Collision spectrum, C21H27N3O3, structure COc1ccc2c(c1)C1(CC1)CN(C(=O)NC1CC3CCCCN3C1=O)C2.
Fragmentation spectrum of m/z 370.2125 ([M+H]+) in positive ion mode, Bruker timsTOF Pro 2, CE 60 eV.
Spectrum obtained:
(84.0813;12.5) (C5H10N+)
(115.0547;33.2) (C9H7+)
(128.0628;14.9) (C10H8+)
(129.0702;10.6) (C10H9+)
(130.0784;12.8) (C10H10+)
(138.0921;24.6) (C8H12NO+)
(141.0703;25.0) (C11H9+)
(143.0498;15.2) (C10H7O+)
(153.1035;11.4) (C8H13N2O+)
(158.0733;100.0) (C9H8N3+)
(160.0770;10.6) (C10H10NO+)
(173.0954;22.1) (C12H13O+)
CCS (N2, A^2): 196.6
